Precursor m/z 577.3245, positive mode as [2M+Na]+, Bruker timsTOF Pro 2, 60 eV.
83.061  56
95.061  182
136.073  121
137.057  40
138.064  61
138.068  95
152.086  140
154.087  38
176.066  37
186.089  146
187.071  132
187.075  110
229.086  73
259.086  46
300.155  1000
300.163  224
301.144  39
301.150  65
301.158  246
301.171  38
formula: C16H23NO3
smiles: Cc1ccc(C)cc1CC(=O)NC(C)(CC)CC(=O)O
name: 3-[2-(2,5-dimethylphenyl)acetamido]-3-methylpentanoic acid
